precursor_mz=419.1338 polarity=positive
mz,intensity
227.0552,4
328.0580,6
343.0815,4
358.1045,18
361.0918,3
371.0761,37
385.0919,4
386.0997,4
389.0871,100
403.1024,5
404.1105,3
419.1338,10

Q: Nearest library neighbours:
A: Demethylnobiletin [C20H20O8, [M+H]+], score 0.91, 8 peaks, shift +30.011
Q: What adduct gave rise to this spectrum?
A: [M+H]+
Q: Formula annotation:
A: C21H22O9
Q: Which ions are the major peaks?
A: 403.1024 C20H19O9+, 389.0871 C19H17O9+, 386.0997 C20H18O8+, 371.0761 C19H15O8+, 358.1045 C19H18O7+
Q: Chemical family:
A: Phenylpropanoids and polyketides > Flavonoids
Q: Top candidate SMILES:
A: COc1cc(-c2cc(=O)c3c(O)c(OC)c(OC)c(OC)c3o2)cc(OC)c1OC
Q: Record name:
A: Gardenin A
Q: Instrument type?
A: Orbitrap ID-X
Q: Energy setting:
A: NCE 45%
